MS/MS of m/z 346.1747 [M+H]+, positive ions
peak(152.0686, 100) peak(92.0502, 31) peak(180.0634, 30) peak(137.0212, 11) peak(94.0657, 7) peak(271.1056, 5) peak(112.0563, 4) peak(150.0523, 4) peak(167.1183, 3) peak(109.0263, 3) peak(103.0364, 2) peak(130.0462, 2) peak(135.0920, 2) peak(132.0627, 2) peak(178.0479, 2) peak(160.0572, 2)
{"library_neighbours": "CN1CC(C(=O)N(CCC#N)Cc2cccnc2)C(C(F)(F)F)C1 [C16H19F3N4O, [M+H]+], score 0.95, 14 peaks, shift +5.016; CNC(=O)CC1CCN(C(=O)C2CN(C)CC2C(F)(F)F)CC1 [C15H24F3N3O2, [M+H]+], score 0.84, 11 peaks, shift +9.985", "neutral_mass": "345.1664", "candidate_formulas": "C11H28FN5O2S2 (+1.7 ppm), C16H22F3N3O2 (+2.9 ppm), C11H23N9O2S (-6.1 ppm), C16H28FN3S2 (-10.0 ppm); 47 CHNOPSFCl formulas within 10 ppm", "formula": "C16H22F3N3O2", "precursor_ion": "C16H23F3N3O2+", "fragments": "180.0634 C7H9F3NO+, 152.0686 C6H9F3N+, 137.0212 C5H4F3O+", "smiles": "COCCN(Cc1cccnc1)C(=O)C1CN(C)CC1C(F)(F)F", "instrument": "Bruker timsTOF Pro 2", "collision_energy": "40 eV", "ccs": "176.1"}
